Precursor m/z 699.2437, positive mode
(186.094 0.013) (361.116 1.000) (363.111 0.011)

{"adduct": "[2M+Na]+", "formula": "C19H18N2O4", "fragments": "361.116 C19H18N2NaO4+", "smiles": "COC(=O)c1ccc(=O)n(Cc2coc(-c3ccc(C)cc3C)n2)c1", "instrument": "Bruker timsTOF Pro 2", "collision_energy": "60 eV", "ccs": "260.4"}
